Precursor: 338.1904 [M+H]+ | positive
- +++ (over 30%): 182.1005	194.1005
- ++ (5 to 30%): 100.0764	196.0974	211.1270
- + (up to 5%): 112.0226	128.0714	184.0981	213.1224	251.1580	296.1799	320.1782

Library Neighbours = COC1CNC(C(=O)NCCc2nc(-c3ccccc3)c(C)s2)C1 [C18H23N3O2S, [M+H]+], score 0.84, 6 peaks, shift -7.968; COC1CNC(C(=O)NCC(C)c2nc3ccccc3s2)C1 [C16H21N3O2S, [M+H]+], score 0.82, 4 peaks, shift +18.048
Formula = C17H27N3O2S
Fragments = 211.1270 C11H19N2S+; 194.1005 C11H16NS+; 182.1005 C10H16NS+
Groups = amide, thiazole
Smiles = O=C(C)NC(C)(C)C(=O)NCCc1nc(C2CCCCC2)cs1
Instrument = Bruker timsTOF Pro 2
Collision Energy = 40 eV
Ccs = 178.4
